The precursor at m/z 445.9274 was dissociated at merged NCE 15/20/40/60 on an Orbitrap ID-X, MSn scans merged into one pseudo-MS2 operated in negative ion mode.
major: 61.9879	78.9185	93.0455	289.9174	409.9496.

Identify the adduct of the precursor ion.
[M+Cl]-
Which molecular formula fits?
C15H15Br2N3O
SMILES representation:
CC(C)c1cc(Br)c(NC(=O)Nc2cccnc2)c(Br)c1
